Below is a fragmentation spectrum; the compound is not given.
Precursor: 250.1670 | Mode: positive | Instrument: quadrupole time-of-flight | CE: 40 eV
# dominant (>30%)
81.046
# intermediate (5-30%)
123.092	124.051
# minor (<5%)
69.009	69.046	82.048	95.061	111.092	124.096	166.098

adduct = [M+H]+
formula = C12H19N5O
smiles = CCCn1cc(CNc2nc(C(C)C)no2)cn1
